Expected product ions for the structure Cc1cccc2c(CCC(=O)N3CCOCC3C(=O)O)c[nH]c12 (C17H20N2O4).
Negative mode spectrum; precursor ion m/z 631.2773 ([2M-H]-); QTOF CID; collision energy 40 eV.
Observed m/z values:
128.0718=11, 130.0503=18, 271.1453=61,
315.1362=100
Collision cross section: 235.7
